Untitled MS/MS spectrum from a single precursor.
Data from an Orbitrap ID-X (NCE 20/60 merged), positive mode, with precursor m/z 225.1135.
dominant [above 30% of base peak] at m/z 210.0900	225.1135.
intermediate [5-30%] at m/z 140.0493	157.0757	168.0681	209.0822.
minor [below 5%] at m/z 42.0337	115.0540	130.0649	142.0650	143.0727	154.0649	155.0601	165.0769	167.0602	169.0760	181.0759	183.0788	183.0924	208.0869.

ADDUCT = [M+H]+
NEUTRAL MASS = 224.1062
PRECURSOR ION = C13H13N4+
FRAGMENTS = 210.0900 C12H10N4+; 209.0822 C12H9N4+; 208.0869 C13H10N3+
NEUTRAL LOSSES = CH3 (a methyl radical) to 210.0900; H3N (ammonia) to 208.0869
FORMULA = C13H12N4
RDBE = 10
CLASS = Organoheterocyclic compounds > Imidazopyridines
GROUPS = benzene ring, pyridine, imidazole
SMILES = Cn1c(N)nc2ncc(-c3ccccc3)cc21
NAME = PhIP
